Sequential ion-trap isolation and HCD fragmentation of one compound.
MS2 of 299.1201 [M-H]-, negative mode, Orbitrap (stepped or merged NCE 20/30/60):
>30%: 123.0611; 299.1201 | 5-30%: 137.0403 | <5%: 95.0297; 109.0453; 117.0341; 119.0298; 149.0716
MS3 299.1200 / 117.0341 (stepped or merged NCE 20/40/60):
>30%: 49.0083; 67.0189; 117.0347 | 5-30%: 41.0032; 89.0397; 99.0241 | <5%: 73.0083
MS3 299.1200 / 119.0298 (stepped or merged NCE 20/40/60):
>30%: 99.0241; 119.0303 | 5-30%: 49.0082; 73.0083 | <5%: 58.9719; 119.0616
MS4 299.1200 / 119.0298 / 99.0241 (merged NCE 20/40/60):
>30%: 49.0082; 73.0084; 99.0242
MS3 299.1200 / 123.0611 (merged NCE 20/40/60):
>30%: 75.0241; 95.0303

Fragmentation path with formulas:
C17H16FN2O2-, minus C9H11FN2O gives C8H5O-
C17H16FN2O2-, minus C9H12N2O2 gives C8H4F-, minus FH gives C8H3-
C17H16FN2O2-, minus C9H8N2O2 gives C8H8F-
formula	C17H17FN2O2
smiles	CC(C(=O)Nc1cnc2c(c1)COCC2)c1cccc(F)c1
